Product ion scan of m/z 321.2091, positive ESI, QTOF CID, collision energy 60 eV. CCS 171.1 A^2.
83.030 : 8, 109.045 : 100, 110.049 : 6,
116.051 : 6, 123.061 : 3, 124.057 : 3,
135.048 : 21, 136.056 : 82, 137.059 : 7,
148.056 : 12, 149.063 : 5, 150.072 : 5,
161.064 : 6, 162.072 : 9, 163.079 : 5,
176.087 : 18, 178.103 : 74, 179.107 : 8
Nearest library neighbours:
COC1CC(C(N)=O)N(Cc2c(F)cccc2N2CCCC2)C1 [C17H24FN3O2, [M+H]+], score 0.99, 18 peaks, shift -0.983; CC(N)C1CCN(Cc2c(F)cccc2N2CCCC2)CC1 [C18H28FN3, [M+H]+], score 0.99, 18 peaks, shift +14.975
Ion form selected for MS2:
[M+H]+
What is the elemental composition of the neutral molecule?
C17H25FN4O
Functional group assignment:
tertiary amine; aniline nitrogen; urea; benzene ring; piperidine; pyrrolidine; aryl fluoride
Identify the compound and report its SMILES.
NC(=O)NC1CCN(Cc2c(F)cccc2N2CCCC2)CC1
